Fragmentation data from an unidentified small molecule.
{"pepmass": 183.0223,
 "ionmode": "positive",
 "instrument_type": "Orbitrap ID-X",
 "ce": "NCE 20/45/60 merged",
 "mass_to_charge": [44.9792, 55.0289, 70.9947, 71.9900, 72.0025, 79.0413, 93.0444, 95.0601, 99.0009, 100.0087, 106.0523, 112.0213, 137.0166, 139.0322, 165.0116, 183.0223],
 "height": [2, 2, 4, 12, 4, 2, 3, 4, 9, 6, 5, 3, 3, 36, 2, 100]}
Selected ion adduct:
[M+H]+
Which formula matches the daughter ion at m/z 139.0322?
C6H7N2S+
Which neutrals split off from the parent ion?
CO2 (carbon dioxide) to 139.0322
Which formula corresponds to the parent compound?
C7H6N2O2S
What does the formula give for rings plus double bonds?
6
Canonical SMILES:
Cc1csc2ncc(C(=O)O)n12
